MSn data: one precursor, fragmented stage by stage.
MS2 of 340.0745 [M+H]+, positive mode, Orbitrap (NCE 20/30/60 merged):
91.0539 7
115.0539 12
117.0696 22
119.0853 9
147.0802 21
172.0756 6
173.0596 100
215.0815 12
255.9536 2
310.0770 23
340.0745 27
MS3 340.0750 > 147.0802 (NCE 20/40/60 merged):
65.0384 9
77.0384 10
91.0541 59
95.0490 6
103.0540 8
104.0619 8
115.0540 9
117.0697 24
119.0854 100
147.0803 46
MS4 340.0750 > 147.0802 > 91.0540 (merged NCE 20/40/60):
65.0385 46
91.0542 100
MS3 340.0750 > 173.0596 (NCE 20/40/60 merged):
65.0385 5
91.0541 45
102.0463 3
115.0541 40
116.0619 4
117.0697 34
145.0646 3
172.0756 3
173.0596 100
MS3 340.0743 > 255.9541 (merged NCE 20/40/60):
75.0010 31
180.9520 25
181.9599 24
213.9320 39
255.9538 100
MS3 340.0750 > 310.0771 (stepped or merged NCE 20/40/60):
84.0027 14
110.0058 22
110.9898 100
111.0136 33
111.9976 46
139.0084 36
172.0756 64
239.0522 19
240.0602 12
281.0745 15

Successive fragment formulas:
C17H14N3O3S+ -(C7H3N3O2S)-> C10H11O+ -(C3H4O)-> C7H7+
C17H14N3O3S+ -(C6H5N3OS)-> C11H9O2+
C17H14N3O3S+ -(NO)-> C17H14N2O2S+
{"formula": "C17H13N3O3S", "smiles": "Cc1ccc2c(C)c(C(=O)Nc3nonc3-c3cccs3)oc2c1"}
